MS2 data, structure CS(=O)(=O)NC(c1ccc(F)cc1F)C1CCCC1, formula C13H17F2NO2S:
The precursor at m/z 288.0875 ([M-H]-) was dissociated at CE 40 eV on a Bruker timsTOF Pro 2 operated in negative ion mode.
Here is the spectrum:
>30%: 93.0147; 113.0212; 174.0595. 5-30%: 73.0087; 78.9858. <5%: 63.9624.
Collision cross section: 162.3
